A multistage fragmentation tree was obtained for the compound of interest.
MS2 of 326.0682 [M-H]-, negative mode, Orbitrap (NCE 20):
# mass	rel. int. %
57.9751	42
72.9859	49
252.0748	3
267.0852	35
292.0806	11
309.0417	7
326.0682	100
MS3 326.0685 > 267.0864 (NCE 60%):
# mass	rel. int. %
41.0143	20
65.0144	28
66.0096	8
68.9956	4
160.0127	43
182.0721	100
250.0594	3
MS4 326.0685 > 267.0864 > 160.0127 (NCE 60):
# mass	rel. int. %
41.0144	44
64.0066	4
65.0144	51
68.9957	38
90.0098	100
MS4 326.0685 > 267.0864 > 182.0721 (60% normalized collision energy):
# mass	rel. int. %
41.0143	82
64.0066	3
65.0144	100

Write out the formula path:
C13H11F3N5S- -(CHNS)-> C12H10F3N4- -(C7H9N)-> C5HF3N3-
C13H11F3N5S- -(CHNS)-> C12H10F3N4- -(CH2F3N)-> C11H8N3-
Formula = C13H12F3N5S
Smiles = Cc1cccc(-c2cc(C(F)(F)F)nc(NNC(N)=S)n2)c1
